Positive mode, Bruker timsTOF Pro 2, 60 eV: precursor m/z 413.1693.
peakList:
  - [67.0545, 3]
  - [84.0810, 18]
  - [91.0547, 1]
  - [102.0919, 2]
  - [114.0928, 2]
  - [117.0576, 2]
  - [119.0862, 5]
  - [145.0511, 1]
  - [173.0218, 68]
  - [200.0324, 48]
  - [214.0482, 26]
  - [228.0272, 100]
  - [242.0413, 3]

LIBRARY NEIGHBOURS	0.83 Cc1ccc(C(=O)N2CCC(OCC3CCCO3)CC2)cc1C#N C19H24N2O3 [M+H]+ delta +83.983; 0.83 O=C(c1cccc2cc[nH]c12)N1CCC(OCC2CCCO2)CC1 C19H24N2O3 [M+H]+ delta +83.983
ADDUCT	[M+H]+
CANDIDATE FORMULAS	C20H23F3N2O4 (+2.5 ppm), C25H26ClFO2 (+3.6 ppm), C10H22ClF5N10 (-4.2 ppm), C15H24N8O4S (-5.1 ppm), C18H31F2O4PS (-6.9 ppm); 152 CHNOPSFCl formulas within 10 ppm
FORMULA	C20H23F3N2O4
PRECURSOR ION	C20H24F3N2O4+
FRAGMENTS	228.0272 C10H5F3NO2+, 200.0324 C9H5F3NO+, 84.0810 C5H10N+, 67.0545 C5H7+
SMILES	O=C(c1cc2ccc(OC(F)(F)F)cc2[nH]1)N1CCC(OC2CCOCC2)CC1
